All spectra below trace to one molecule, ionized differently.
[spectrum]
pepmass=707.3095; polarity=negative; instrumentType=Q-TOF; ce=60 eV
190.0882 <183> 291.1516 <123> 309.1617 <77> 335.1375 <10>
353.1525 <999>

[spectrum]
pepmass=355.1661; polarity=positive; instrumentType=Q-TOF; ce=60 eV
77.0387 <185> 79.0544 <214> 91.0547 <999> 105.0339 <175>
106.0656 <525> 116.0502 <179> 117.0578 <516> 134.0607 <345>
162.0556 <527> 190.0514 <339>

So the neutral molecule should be 354.1584 from 707.3095 as [2M-H]-; 354.1588 from 355.1661 as [M+H]+.
Candidate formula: C20H22N2O4
Which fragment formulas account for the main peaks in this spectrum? from the [M+H]+ precursor, 190.0514 C10H8NO3+; 162.0556 C9H8NO2+; 134.0607 C8H8NO+; 117.0578 C8H7N+; 106.0656 C7H8N+
Compound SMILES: CC(C)(C)c1ccc(O)c(NC(=O)c2cccc(N3CCOC3=O)c2)c1
